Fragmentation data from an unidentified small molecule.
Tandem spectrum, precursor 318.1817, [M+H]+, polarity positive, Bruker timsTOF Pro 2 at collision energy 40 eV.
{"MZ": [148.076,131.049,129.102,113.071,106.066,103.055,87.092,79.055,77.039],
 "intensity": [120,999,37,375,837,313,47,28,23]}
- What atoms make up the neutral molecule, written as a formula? C17H23N3O3
- Structure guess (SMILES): CC(=O)NC(CC(=O)N1CCN(C(C)=O)CC1)c1ccccc1
